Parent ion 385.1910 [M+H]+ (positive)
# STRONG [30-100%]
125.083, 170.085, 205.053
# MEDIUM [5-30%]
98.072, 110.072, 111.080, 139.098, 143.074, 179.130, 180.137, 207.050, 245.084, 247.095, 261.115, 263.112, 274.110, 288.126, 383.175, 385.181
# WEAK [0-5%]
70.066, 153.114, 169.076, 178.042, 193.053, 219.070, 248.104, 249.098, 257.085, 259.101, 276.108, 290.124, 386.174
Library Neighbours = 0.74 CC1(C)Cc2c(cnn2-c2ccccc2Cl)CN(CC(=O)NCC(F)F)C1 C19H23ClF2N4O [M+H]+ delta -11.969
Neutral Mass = 384.1829
Candidate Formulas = C20H25ClN6 (+2.1 ppm), C16H30ClFN2O5 (+2.6 ppm), C13H28N4O9 (-5.0 ppm), C21H30ClFO3 (-7.9 ppm), C12H26ClFN8O3 (+9.6 ppm); 76 CHNOPSFCl formulas within 10 ppm
Formula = C20H25ClN6
Precursor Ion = C20H26ClN6+
Fragments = 261.115 C15H18ClN2+, 205.053 C11H10ClN2+, 170.085 C11H10N2+, 125.083 C5H9N4+, 111.080 C5H9N3+
Smiles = CCc1nc(CN2Cc3cnn(-c4ccccc4Cl)c3CC(C)(C)C2)n[nH]1
Instrument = Bruker timsTOF Pro 2
Collision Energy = 40 eV
Ccs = 193.0
